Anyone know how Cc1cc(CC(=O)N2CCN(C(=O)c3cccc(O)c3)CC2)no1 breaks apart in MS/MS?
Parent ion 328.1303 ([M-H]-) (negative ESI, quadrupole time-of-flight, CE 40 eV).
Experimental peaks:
LARGE (over 30%): 205.099 203.084 136.041. MEDIUM (5 to 30%): 245.094 165.067 162.057 148.039 132.045 123.057 123.035 122.025 118.029 96.046 96.009 94.030 93.035 82.031. SMALL (up to 5%): 177.101 160.040 150.056.
CCS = 178.0
